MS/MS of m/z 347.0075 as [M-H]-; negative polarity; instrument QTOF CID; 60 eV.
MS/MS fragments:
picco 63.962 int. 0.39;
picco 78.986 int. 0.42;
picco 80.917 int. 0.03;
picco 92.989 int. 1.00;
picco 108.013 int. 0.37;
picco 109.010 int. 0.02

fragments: 92.989 CH3NO2S-; 78.986 CH3O2S-; 63.962 O2S-
formula: C12H17BrN2O3S
smiles: CNS(=O)(=O)CC(=O)NC(C)Cc1ccc(Br)cc1
name: N-[1-(4-bromophenyl)propan-2-yl]-2-(methylsulfamoyl)acetamide
